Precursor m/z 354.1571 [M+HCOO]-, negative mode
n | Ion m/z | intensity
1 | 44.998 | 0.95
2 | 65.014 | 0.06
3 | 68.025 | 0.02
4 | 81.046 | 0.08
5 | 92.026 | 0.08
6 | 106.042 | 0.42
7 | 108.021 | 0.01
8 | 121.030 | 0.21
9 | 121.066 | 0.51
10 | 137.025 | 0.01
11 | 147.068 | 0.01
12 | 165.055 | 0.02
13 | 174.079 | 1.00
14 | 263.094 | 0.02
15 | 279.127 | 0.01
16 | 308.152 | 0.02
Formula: C17H19N5O
Precursor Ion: C18H20N5O3-
Fragments: 174.079 C8H8N5-; 121.066 C8H9O-; 106.042 C7H6O-; 81.046 C4H5N2-; 65.014 C3HN2-
Rdbe: 11
Smiles: COc1cccc(CCNc2cc(-n3ccnc3C)ncn2)c1
Name: N-[2-(3-methoxyphenyl)ethyl]-6-(2-methyl-1H-imidazol-1-yl)pyrimidin-4-amine
Instrument: Orbitrap ID-X
Collision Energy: 60% (normalized)
